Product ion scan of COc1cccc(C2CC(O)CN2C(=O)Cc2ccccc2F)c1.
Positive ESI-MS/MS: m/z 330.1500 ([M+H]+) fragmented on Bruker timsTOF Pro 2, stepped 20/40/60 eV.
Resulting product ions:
above 30% of base peak: m/z 109.0452 [C7H6F+]	144.0578	159.0813	330.1511 [C19H21FNO3+]
5-30%: m/z 86.0602 [C4H8NO+]	115.0546 [C9H7+]	116.0622 [C9H8+]	127.0548 [C10H7+]	154.0668 [C8H9FNO+]	176.1077	196.0778 [C10H11FNO2+]	312.1404 [C19H19FNO2+]
below 5%: m/z 83.0294	129.0699 [C10H9+]	135.0811
Ion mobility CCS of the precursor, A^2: 175.0
